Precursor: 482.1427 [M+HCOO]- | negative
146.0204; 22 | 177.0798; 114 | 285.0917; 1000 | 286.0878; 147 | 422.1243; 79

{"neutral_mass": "437.1443", "formula": "C20H27N3O4S2", "fragments": "422.1243 C19H24N3O4S2-, 285.0917 C12H17N2O4S-", "smiles": "CCC(=O)NCc1cc(S(=O)(=O)N(C)C2CCCc3nc(C)sc32)ccc1OC", "instrument": "Bruker timsTOF Pro 2", "collision_energy": "40 eV", "ccs": "204.3"}
